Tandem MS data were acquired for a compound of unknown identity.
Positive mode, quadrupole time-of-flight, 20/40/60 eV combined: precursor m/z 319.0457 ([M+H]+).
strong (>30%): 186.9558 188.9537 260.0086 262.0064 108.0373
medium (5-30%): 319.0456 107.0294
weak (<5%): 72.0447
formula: C12H16BrFN2O2
smiles: CNC(=O)CN(CCO)Cc1cc(Br)ccc1F
